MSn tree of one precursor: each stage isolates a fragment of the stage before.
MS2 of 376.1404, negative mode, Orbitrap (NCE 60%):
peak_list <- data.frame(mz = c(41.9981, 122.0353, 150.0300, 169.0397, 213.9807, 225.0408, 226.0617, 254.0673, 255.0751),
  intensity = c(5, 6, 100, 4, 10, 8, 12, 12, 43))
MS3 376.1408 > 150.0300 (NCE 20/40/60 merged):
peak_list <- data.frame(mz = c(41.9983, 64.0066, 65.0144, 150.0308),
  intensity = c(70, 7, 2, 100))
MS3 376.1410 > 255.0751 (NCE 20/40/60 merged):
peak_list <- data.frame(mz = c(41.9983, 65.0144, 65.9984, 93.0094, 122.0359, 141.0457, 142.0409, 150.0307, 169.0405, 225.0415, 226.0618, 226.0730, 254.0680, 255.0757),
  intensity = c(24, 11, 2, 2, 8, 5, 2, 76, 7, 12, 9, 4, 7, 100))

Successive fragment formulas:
C20H18N5O3- -(C14H14N2O)-> C6H4N3O2-
C20H18N5O3- -(C8H9O)-> C12H9N5O2-
- In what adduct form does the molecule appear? [M-H]-
- Write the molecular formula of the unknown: C20H19N5O3
- Suggested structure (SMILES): COc1ccc(Cn2c(=O)n(C)c(=O)c3c(Nc4ccccc4)[nH]nc32)cc1
